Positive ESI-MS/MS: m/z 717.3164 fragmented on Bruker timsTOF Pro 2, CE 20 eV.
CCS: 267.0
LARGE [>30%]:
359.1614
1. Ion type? [2M+H]+
2. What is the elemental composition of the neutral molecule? C20H18N6O
3. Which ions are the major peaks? 359.1614 C20H19N6O+
